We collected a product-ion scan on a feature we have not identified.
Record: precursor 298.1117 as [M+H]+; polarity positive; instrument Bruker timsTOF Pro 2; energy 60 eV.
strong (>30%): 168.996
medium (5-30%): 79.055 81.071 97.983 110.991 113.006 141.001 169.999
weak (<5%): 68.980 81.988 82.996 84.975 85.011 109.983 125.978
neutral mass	297.1035
fragments	168.996 C7H5O3S+, 141.001 C6H5O2S+, 113.006 C5H5OS+, 110.991 C5H3OS+, 97.983 C4H2OS+, 85.011 C4H5S+, 81.071 C6H9+, 79.055 C6H7+
formula	C14H19NO4S
groups	ester, amide, methoxy, thiophene
smiles	C1CCC(OC)C(NC(=O)c2ccc(C(=O)OC)s2)C1
